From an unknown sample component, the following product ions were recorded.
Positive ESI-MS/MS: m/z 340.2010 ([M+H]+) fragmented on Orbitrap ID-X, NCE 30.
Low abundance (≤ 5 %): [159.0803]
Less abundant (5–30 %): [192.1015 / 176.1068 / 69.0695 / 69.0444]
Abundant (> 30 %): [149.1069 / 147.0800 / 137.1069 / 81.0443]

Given [M+H]+, one obtains M = 340.2010 - 1.0073 = 339.1937 Da.
Within 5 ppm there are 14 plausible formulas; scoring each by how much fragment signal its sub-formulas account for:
C15H26ClN7 -0.3 ppm, 72%
C13H22FN9O +1.7 ppm, 97%
C20H25N3O2 -2.8 ppm, 100%
Selected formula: C20H25N3O2 (error -2.8 ppm, RDBE 10).
Sub-formulas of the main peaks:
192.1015 C11H14NO2+, loss of C9H12N2
176.1068 C11H14NO+, loss of C9H12N2O
149.1069 C9H13N2+, loss of C11H13NO2
147.0800 C10H11O+, loss of C10H15N3O
137.1069 C8H13N2+, loss of C12H13NO2
81.0443 C4H5N2+, loss of C16H21NO2
69.0444 C3H5N2+, loss of C17H21NO2
Give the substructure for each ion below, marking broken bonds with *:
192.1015 *NC(=O)C1CCc2cccc(OC)c21
176.1068 *CNC(=O)C1CCc2cccc(*)c21
149.1069 *Cc1cnn(CC2CCC2)c1
147.0800 *C1CCc2cccc(OC)c21
The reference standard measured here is N-{[1-(cyclobutylmethyl)-1H-pyrazol-4-yl]methyl}-7-methoxy-2,3-dihydro-1H-indene-1-carboxamide, C20H25N3O2, COc1cccc2c1C(C(=O)NCc1cnn(CC3CCC3)c1)CC2.
